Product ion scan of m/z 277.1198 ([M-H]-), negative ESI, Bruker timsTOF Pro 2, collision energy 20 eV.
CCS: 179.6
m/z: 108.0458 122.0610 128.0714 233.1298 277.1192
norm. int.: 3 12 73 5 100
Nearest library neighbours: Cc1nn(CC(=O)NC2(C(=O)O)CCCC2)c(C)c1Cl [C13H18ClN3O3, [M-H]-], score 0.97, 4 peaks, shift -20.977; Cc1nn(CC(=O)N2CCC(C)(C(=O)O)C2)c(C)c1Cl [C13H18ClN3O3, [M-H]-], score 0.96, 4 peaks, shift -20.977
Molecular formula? C14H18N2O4
Formula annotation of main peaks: 233.1298 C13H17N2O2-, 128.0714 C6H10NO2-, 122.0610 C7H8NO-
Give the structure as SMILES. O=C(O)C1CCN(C(=O)Cn2cccc(C)c2=O)CC1
Compound: 1-[2-(3-methyl-2-oxo-1,2-dihydropyridin-1-yl)acetyl]piperidine-4-carboxylic acid
